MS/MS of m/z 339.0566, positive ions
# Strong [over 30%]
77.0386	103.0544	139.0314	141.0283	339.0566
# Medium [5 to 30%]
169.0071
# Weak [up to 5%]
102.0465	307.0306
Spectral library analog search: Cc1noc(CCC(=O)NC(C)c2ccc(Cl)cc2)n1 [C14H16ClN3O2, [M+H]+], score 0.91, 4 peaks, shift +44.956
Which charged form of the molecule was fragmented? [M+H]+
Which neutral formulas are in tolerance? C15H15ClN2O3S (+0.4 ppm), C10H9F3N4O6 (+5.6 ppm), C7H11ClF4N6O3 (-7.1 ppm), C17H13ClF2O3 (-8.3 ppm); 121 CHNOPSFCl formulas within 10 ppm
Which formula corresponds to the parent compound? C15H15ClN2O3S
Double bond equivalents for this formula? 9
Structure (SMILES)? COC(=O)c1c(SCCc2ccccc2Cl)nc(=O)[nH]c1C
MS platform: Bruker timsTOF Pro 2
Energy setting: stepped 20/40/60 eV
Collision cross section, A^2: 169.3
